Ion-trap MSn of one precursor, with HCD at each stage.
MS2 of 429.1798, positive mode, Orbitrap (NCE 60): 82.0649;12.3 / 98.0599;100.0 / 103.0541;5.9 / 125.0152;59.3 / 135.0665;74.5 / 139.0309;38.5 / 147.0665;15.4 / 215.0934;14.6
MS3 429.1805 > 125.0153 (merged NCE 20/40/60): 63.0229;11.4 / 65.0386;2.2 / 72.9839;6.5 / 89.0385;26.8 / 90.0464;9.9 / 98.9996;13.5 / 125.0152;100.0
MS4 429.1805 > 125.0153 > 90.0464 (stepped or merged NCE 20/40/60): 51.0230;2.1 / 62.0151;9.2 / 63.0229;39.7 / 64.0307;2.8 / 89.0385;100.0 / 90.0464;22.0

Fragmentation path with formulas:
C21H26ClN6O2+ -(C14H20N6O2)-> C7H6Cl+ -(Cl)-> C7H6+
ADDUCT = [M+H]+
FORMULA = C21H25ClN6O2
SMILES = NC1(C(=O)NC(CCO)c2ccc(Cl)cc2)CCN(c2ncnc3[nH]ccc23)CC1
NAME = capivasertib
